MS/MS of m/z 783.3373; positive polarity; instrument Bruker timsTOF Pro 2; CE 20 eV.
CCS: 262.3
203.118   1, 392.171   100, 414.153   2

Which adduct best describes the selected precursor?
[2M+H]+
Elemental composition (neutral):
C21H21N5O3
Fragment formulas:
392.171 C21H22N5O3+
Give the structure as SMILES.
Cc1[nH]c2ccnn2c(=O)c1CC(=O)N1CCC(Oc2cccc(C#N)c2)CC1
